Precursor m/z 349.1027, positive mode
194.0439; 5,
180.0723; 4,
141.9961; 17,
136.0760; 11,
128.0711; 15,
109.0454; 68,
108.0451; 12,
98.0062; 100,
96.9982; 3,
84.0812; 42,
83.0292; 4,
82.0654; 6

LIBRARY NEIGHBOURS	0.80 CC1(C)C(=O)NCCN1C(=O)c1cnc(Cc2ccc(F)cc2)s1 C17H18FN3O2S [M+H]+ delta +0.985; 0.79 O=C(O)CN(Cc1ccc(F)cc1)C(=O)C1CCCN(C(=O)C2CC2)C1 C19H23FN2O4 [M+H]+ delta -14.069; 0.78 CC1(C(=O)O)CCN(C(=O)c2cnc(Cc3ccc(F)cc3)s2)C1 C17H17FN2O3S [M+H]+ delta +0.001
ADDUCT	[M+H]+
FORMULA	C17H17FN2O3S
DIAGNOSTIC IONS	109.0454 = fluorobenzyl, 84.0812 = tetrahydropyridinium (piperidine type)
SMILES	O=C(O)C1CCCCN1C(=O)c1cnc(Cc2ccc(F)cc2)s1
INSTRUMENT	Bruker timsTOF Pro 2
COLLISION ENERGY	60 eV
CCS	185.3
